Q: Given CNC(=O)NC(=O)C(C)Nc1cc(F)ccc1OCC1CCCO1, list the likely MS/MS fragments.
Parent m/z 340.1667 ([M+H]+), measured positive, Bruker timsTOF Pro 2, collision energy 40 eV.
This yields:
dominant (30-100%): m/z 154.0670
intermediate (5-30%): m/z 238.1242	209.0853	129.0664	85.0662
minor (0-5%): m/z 220.1117	194.0983	192.0833	127.0442
